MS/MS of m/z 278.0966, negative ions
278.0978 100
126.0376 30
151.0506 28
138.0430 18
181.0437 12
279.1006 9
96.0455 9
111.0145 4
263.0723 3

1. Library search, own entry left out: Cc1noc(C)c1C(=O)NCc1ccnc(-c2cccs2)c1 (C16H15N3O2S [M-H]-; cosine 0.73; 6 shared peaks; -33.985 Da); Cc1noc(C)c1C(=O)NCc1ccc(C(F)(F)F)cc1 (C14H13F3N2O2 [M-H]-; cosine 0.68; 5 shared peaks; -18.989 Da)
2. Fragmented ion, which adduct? [M-H]-
3. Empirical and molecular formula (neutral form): C13H17N3O2S
4. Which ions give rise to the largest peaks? 151.0506 C7H7N2O2-, 138.0430 C6H6N2O2-, 126.0376 C6H8NS-
5. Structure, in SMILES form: Cc1noc(C)c1C(=O)NCc1nc(C(C)C)cs1
6. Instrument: Bruker timsTOF Pro 2
7. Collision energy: 20 eV
8. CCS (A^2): 170.1
